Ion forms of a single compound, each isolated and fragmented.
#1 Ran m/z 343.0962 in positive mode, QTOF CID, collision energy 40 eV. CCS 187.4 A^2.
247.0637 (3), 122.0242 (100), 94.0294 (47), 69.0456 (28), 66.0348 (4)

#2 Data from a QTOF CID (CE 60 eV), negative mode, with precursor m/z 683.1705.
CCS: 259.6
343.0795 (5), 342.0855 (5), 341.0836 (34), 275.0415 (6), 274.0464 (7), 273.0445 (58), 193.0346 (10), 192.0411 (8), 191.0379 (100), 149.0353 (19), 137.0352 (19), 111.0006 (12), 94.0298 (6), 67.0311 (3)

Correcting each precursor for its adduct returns 342.0889 from 343.0962 as [M+H]+, 342.0889 from 683.1705 as [2M-H]-.
Predicted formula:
C17H15ClN4O2
What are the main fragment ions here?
from the [2M-H]- precursor, 273.0445 C14H10ClN2O2-; 191.0379 C10H8ClN2-; 149.0353 C7H5N2O2-; 111.0006 C6H4Cl-; 94.0298 C5H4NO-
Enter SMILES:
[nH]1ccc(C(=O)NCC(c2ccc(Cl)cc2)n2ccnc2)cc1=O
